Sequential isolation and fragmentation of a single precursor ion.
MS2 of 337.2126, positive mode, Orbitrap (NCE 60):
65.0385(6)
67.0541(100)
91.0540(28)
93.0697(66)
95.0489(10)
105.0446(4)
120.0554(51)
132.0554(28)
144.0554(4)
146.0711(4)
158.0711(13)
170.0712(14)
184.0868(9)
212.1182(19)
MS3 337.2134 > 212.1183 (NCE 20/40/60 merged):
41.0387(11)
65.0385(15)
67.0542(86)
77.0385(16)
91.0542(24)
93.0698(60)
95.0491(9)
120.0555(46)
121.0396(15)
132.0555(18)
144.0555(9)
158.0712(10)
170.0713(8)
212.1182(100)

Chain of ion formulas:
C19H25N6+ -(C6H11N3)-> C13H14N3+
ADDUCT	[M+H]+
FORMULA	C19H24N6
SMILES	CC(C)(C)c1cn(C2CC3CCC(C2)N3c2cccc(C#N)n2)nn1
